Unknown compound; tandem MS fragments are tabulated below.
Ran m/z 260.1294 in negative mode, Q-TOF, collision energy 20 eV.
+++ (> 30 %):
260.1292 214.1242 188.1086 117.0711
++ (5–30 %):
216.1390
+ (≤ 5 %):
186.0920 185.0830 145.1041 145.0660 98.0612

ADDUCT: [M-H]-
FORMULA: C15H19NO3
SMILES: CCN(C(=O)c1ccc2c(c1)CCC2)C(C)C(=O)O
NAME: 2-[1-(2,3-dihydro-1H-inden-5-yl)-N-ethylformamido]propanoic acid
